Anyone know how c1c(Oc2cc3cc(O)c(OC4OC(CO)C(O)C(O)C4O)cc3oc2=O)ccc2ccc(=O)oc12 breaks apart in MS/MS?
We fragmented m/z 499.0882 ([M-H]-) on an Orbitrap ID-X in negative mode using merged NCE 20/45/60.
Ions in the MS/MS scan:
      Mass  Abundance annotation
================================
  161.0236          6    C9H5O3-
  163.0029         10    C8H3O4-
  164.0108         24    C8H4O4-
  190.9978         11    C9H3O5-
  192.0056         44    C9H4O5-
  281.0448         15
  337.0352        100   C18H9O7-
  499.0890         13 C24H19O12-
